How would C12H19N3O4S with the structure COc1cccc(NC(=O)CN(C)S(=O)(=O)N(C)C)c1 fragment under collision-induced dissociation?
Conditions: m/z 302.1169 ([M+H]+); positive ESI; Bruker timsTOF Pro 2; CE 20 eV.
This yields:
108.0123 = 3 C2H6NO2S+; 122.0600 = 3 C7H8NO+; 136.0762 = 9 C8H10NO+; 150.0555 = 11 C8H8NO2+;
151.0543 = 14; 162.0545 = 2 C9H8NO2+; 165.1026 = 3 C9H13N2O+; 186.0224 = 7;
198.0224 = 4; 229.0645 = 31 C9H13N2O3S+; 257.0595 = 100 C10H13N2O4S+; 259.0566 = 6
